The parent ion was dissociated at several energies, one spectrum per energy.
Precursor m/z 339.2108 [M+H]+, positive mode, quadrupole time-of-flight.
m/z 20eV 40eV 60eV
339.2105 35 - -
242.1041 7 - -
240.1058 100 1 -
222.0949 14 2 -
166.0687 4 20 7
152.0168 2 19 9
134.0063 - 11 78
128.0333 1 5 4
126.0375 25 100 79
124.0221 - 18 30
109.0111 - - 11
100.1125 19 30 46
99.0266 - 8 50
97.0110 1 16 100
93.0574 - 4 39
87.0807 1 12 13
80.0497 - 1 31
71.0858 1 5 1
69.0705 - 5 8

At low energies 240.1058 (C12H18NO2S+) dominates the spectrum; 97.0110 (C5H5S+) does so at high energies.
formula	C18H30N2O2S
smiles	C(C)(O)(C(=O)NCC(c1cccs1)N1CCC(C)CC1)C(C)C
